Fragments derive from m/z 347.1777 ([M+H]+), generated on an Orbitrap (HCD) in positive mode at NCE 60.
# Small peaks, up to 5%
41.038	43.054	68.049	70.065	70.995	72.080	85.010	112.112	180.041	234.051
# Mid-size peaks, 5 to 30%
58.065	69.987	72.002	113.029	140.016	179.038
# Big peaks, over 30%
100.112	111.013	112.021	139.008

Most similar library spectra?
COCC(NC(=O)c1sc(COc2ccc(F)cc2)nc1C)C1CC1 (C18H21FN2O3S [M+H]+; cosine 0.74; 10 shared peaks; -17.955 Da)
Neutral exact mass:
346.1715
Elemental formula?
C19H26N2O2S
Q: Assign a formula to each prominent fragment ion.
139.008 C6H5NOS+; 113.029 C5H7NS+; 112.021 C5H6NS+; 111.013 C5H5NS+; 100.112 C6H14N+
Best-matching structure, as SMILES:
CCCN(CCC)C(=O)c1sc(COc2ccc(C)cc2)nc1C
